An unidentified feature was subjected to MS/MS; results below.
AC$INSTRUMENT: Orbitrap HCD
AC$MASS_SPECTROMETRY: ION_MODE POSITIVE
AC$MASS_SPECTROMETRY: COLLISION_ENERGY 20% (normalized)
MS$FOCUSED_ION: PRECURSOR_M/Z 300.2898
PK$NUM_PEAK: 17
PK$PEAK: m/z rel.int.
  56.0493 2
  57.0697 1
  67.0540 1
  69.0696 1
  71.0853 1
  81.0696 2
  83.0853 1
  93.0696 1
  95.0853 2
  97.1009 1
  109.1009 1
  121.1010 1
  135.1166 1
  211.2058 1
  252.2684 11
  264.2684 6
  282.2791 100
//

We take [M+H]+, so the intact neutral weighs 300.2898 - 1.0073 = 299.2825 Da.
No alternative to C18H37NO2 lies within 5 ppm; its error is +0.3 ppm and RDBE is 1.
Interpretation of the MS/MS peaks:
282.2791 C18H36NO+, loss of water (H2O)
264.2684 C18H34N+, loss of two waters (H4O2); d18:1 sphingoid base
252.2684 C17H34N+, loss of CH4O2
Each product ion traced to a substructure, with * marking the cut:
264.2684 *CC(N)C(*)C=CCCCCCCCCCCCCC
252.2684 *C(N)C(*)C=CCCCCCCCCCCCCC
Biosynthetic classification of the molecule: Fatty acids / Sphingolipids
Documented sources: Homo sapiens
The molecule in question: sphingosine (C18H37NO2), SMILES CCCCCCCCCCCCCC=CC(O)C(N)CO.
